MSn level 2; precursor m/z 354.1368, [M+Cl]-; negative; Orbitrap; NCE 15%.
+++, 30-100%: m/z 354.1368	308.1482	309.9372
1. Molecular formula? C20H21N3O
2. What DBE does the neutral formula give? 12
